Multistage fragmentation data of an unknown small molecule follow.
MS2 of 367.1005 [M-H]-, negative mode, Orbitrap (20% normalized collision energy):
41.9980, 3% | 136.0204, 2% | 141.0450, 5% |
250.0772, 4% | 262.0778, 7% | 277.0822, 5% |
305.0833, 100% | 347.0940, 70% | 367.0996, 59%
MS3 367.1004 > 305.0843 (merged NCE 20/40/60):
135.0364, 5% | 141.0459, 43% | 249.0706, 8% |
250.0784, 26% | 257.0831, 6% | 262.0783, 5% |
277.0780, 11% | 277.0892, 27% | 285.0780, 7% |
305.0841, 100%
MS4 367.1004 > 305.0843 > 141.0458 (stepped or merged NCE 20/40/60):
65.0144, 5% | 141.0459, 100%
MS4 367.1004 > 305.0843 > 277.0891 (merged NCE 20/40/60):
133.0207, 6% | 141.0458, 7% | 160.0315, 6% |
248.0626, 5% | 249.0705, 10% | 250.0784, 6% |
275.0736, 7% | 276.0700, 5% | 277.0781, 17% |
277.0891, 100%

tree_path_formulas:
C19H13F2N4O2- -(C2H3FO)-> C17H10FN4O- -(C8H5FN2O)-> C9H5N2-
C19H13F2N4O2- -(C2H3FO)-> C17H10FN4O- -(CO)-> C16H10FN4-
1. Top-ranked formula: C19H14F2N4O2
2. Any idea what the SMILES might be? c1(F)ccc(NC(=O)Cn2c(-c3nnc(C)o3)cc3ccccc32)c(F)c1
